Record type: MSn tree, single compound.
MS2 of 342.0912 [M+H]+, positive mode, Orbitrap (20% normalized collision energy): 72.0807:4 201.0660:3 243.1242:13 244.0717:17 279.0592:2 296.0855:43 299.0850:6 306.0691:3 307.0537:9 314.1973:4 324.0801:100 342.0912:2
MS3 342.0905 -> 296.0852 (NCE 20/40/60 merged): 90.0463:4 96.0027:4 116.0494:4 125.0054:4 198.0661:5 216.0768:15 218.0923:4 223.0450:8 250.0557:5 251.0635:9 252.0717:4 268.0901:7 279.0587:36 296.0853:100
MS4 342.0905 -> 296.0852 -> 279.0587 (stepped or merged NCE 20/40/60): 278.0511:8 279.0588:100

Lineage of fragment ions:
C17H16N3O3S+ -(CH2O2)-> C16H14N3OS+ -(H3N)-> C16H11N2OS+
Which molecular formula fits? C17H15N3O3S. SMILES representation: O=C(Cc1cccs1)NCc1cccc(-n2ccc(C(=O)O)n2)c1.
